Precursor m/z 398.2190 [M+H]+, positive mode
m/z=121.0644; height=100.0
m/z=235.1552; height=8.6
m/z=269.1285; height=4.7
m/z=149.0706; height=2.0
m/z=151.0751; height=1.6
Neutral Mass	397.2114
Candidate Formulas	C21H27N5O3 (+0.8 ppm), C18H36FNO3S2 (-0.9 ppm), C18H31ClF3N3O (+2.4 ppm), C18H34ClF2N3S (-3.2 ppm), C18H33F2NO4S (+4.8 ppm); 27 CHNOPSFCl formulas within 5 ppm
Formula	C21H27N5O3
Fragments	235.1552 C12H19N4O+; 121.0644 C8H9O+
Diagnostic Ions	121.0644 = methoxybenzyl
Smiles	COc1ccc(CNC(=O)N2CCN(C(=O)c3cc4n(n3)CCCC4)CC2)cc1
Instrument	Orbitrap ID-X
Collision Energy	NCE 30
